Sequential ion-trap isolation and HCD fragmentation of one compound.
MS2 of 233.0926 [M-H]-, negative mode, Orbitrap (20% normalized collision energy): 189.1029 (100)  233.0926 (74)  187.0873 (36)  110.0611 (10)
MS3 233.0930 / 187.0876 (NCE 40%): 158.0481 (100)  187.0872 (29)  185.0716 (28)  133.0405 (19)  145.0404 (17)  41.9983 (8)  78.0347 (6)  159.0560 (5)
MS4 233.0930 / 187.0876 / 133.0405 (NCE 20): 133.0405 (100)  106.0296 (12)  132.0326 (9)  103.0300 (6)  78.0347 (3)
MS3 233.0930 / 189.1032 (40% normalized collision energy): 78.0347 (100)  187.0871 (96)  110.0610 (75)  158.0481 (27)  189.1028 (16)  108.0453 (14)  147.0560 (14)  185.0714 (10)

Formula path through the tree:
C12H13N2O3-, minus CH2O2 gives C11H11N2O-, minus C4H6 gives C7H5N2O-
C12H13N2O3-, minus CO2 gives C11H13N2O-
1. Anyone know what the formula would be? C12H14N2O3
2. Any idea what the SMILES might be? O=C(O)C1CCCCN1C(=O)c1cccnc1
